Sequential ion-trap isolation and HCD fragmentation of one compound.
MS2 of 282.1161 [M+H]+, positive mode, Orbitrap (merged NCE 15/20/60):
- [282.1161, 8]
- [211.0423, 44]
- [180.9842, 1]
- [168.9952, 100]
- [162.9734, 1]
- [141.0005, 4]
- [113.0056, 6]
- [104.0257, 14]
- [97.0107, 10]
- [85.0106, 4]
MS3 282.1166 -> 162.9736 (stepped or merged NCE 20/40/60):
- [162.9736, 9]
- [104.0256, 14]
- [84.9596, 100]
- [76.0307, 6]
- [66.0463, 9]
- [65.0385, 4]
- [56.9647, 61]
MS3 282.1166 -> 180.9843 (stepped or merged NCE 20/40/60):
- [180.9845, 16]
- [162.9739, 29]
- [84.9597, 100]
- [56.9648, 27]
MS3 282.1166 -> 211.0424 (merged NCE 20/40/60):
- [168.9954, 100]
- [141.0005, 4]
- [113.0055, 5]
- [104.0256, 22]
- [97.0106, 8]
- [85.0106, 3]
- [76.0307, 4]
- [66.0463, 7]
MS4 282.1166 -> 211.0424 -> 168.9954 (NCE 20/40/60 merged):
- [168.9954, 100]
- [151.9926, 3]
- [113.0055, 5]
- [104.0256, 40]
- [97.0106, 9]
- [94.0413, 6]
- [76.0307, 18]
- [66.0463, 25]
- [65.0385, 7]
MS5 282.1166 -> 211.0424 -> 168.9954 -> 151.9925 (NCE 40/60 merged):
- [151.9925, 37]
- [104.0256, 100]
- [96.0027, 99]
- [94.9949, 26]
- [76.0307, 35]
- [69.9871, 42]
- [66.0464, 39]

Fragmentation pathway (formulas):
C14H20NO3S+ -(C4H9N)-> C10H11O3S+ -(C3H6)-> C7H5O3S+ -(HO)-> C7H4O2S+
1. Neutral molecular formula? C14H19NO3S
2. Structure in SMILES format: CC(C)S(=O)(=O)c1ccccc1C(=O)NC1CCC1
